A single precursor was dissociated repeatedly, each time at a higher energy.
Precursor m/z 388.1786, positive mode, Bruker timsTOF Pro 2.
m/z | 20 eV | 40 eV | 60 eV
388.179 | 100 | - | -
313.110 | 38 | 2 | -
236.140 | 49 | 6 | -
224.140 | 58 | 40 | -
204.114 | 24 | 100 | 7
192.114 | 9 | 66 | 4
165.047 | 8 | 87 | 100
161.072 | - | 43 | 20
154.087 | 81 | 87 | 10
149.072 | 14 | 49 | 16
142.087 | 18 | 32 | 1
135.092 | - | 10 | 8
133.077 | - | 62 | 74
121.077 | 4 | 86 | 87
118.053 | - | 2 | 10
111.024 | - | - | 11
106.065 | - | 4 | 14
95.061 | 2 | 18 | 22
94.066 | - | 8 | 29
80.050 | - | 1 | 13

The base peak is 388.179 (C19H23FN5O3+) when the collision energy is low and 165.047 (C8H6FN2O+) when it is high.
Adduct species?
[M+H]+
What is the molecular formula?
C19H22FN5O3
Can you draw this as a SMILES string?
COCCN1C(=O)CC(CNc2nc3cc(F)ccc3o2)C1c1cnn(C)c1
